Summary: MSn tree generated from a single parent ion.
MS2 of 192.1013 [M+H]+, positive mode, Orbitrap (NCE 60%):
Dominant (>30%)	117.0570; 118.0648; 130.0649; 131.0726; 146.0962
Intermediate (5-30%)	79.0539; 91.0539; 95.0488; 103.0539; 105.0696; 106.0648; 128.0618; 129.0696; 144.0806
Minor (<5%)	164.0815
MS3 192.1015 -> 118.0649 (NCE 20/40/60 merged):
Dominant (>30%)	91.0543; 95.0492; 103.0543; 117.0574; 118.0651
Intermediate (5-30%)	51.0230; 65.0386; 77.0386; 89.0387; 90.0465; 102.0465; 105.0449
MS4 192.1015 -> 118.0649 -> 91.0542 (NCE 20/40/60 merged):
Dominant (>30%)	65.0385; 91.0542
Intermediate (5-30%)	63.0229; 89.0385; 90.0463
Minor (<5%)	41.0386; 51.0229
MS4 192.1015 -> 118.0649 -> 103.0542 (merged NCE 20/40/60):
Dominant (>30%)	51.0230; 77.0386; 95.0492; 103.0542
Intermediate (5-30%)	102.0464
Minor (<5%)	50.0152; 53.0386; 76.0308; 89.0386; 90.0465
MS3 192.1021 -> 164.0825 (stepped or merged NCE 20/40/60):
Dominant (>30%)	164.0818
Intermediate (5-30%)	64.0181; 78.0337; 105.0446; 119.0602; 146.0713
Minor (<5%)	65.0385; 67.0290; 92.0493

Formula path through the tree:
C11H14NO2+ -(C3H6O2)-> C8H8N+ -(CHN)-> C7H7+
C11H14NO2+ -(C3H6O2)-> C8H8N+ -(HN)-> C8H7+
C11H14NO2+ -(CH2N)-> C10H12O2+
{"formula": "C11H13NO2", "smiles": "CC1CC(C(=O)O)c2ccccc2N1"}
